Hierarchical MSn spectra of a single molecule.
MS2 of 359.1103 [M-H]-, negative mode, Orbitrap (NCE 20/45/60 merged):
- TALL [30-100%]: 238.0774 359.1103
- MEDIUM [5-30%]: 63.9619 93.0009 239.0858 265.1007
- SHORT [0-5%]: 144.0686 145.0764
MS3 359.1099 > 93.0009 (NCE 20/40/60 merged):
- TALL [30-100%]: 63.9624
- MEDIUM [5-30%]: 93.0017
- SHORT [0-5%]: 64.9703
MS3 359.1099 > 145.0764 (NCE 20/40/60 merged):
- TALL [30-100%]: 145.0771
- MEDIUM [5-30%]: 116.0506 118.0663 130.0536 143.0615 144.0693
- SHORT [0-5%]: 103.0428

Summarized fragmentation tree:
C15H23N2O4S2- -(C13H18N2O2S)-> C2H5O2S-
C15H23N2O4S2- -(C6H14O4S2)-> C9H9N2-
1. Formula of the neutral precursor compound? C15H24N2O4S2
2. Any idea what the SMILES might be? CCS(=O)(=O)N1CCc2ccc(NS(=O)(=O)CC(C)C)cc2C1
